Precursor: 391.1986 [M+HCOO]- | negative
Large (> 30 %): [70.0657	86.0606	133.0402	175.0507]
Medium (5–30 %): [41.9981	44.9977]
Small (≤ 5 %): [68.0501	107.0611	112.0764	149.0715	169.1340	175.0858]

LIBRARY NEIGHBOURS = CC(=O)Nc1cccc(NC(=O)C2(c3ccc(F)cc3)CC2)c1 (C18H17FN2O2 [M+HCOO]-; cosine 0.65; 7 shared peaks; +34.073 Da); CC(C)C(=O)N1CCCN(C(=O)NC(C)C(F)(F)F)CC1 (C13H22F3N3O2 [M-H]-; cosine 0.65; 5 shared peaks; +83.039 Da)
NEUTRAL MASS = 346.2005
CANDIDATE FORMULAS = C18H26N4O3 (-0.3 ppm), C16H28F2N4S (+0.4 ppm), C18H34O2S2 (+1.1 ppm), C15H27FN4O4 (-3.6 ppm), C11H23FN10O2 (+4.2 ppm); 16 CHNOPSFCl formulas within 5 ppm
FORMULA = C18H26N4O3
FRAGMENTS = 175.0507 C9H7N2O2-; 133.0402 C7H5N2O-; 86.0606 C4H8NO-
DIAGNOSTIC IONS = 41.9981 = cyanate
RDBE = 8
SMILES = CC(=O)Nc1cccc(NC(=O)N2CCCN(C(=O)C(C)C)CC2)c1
INSTRUMENT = Orbitrap ID-X
COLLISION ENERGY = NCE 60
